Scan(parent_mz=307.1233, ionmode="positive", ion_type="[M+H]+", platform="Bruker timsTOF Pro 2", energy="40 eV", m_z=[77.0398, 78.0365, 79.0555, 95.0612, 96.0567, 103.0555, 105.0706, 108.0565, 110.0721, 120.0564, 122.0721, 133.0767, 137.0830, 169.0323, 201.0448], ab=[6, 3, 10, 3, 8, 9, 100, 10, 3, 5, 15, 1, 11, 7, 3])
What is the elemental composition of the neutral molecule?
C14H18N4O2S
Any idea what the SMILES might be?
Cc1ccc(S(=O)(=O)N2CCCC2c2ncn[nH]2)c(C)c1
